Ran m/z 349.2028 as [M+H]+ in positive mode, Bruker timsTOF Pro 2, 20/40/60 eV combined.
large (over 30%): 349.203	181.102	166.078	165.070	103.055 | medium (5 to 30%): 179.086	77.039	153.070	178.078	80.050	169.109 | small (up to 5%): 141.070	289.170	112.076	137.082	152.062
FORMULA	C21H24N4O
SMILES	COC1CN(CC(c2ccccc2)c2ccccc2)CC1c1c[nH]nn1
NAME	4-[(3S,4S)-1-(2,2-diphenylethyl)-4-methoxypyrrolidin-3-yl]-1H-1,2,3-triazole
